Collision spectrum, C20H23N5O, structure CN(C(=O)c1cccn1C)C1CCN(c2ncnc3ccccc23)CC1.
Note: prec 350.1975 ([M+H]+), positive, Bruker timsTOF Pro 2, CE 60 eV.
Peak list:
# Major, over 30%
108.045, 158.072
# Moderate, 5 to 30%
80.050, 104.050, 129.045, 131.061, 157.064
# Minor, up to 5%
102.034, 141.045, 170.072, 172.088, 184.088
